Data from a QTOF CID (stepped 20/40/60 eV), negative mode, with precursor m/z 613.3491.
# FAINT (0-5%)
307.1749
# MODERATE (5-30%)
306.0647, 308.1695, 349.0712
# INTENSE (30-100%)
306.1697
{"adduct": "[2M-H]-", "neutral_mass": "307.1784", "formula": "C17H25NO4", "rdbe": "6"}
